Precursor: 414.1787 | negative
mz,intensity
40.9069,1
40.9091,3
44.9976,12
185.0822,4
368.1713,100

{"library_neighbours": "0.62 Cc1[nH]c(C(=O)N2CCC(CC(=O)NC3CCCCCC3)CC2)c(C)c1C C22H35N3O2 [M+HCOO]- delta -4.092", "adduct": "[M+HCOO]-", "neutral_mass": "369.1801", "formula": "C19H23N5O3", "fragments": "368.1713 C19H22N5O3-", "neutral_losses": "CH2O2 (formic acid from the adduct) to 368.1713", "name": "trimetrexate", "smiles": "COc1cc(NCc2ccc3nc(N)nc(N)c3c2C)cc(OC)c1OC", "instrument": "Orbitrap ID-X", "collision_energy": "NCE 15%"}
